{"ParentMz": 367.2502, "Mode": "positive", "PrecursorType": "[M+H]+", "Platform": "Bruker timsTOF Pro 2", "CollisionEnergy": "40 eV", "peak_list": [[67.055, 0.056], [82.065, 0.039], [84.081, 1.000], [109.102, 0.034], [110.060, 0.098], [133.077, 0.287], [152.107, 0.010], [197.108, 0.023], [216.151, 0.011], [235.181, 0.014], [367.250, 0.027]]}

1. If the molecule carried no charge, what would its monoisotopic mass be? 366.2420
2. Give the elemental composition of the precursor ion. C22H31N4O+
3. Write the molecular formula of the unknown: C22H30N4O
4. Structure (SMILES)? Cc1nc2ccccc2n1C1CCN(C(=O)NC2CC23CCCCC3)CC1
